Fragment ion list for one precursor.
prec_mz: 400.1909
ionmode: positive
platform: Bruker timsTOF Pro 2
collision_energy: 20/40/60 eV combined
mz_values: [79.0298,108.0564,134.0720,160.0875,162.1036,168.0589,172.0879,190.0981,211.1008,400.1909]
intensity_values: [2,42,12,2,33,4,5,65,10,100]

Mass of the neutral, [M+H]+ basis: 400.1909 - 1.0073 = 399.1836 Da
Mass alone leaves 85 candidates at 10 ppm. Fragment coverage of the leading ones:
C19H25N7OS -1.3 ppm, 100%
C16H23F2N7O3 +1.5 ppm, 100%
C21H26ClN5O +2.6 ppm, 100%
The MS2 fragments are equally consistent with C21H26ClN5O and with C19H25N7OS; C21H26ClN5O is the formula (+2.6 ppm, RDBE 11).
My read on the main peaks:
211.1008 C11H16ClN2+, loss of C10H11N3O
190.0981 C10H12N3O+, loss of C11H15ClN2
168.0589 C9H11ClN+, loss of C12H16N4O
134.0720 C7H8N3+, loss of C14H19ClN2O
108.0564 C5H6N3+, loss of C16H21ClN2O
Final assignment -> 2-{4-[4-(5-chloro-2-methylphenyl)piperazine-1-carbonyl]piperidin-1-yl}pyrazine, C21H26ClN5O, Cc1ccc(Cl)cc1N1CCN(C(=O)C2CCN(c3cnccn3)CC2)CC1
